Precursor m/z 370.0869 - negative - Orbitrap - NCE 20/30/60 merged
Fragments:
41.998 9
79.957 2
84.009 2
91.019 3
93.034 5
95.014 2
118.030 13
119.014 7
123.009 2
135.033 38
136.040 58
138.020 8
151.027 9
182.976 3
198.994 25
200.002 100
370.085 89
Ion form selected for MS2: [M-H]-
What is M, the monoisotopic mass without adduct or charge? 371.0940
Write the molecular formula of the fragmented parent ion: C18H16N3O4S-
What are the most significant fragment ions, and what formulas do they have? 200.002 C7H6NO4S-; 198.994 C7H5NO4S-; 136.040 C7H6NO2-; 135.033 C7H5NO2-; 119.014 C7H3O2-; 118.030 C7H4NO-; 93.034 C6H5O-; 41.998 CNO-
Annotation, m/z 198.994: C7H5NO4S-
Neutral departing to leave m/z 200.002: C11H10N2
Diagnostic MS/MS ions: 41.998 = cyanate
State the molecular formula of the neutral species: C18H17N3O4S
rdbe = 12
Structural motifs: amide, phenol, aniline nitrogen, sulfonamide, benzene ring, indole
Name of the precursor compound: CD73-IN-1
Deduced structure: NC(=O)c1cc(S(=O)(=O)Nc2ccc3cc(C4CC4)[nH]c3c2)ccc1O
